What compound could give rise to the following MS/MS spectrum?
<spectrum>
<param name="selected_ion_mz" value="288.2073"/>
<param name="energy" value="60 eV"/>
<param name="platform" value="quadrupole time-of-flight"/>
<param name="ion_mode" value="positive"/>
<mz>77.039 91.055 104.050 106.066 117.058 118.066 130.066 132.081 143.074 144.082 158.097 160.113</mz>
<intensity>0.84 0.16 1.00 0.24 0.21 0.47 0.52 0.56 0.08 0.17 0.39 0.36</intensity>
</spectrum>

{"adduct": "[M+H]+", "neutral_mass": "287.1998", "precursor_ion": "C17H26N3O+", "fragments": "132.081 C9H10N+, 130.066 C9H8N+, 118.066 C8H8N+, 104.050 C7H6N+, 77.039 C6H5+", "diagnostic_ions": "77.039 = phenyl", "formula": "C17H25N3O", "rdbe": "7", "groups": "lactam; secondary amine; aniline nitrogen; benzene ring; pyrrolidine", "smiles": "CC1(C)CNC(=O)C1NCC1CCCN1c1ccccc1", "name": "4,4-dimethyl-3-({[(2S)-1-phenylpyrrolidin-2-yl]methyl}amino)pyrrolidin-2-one"}
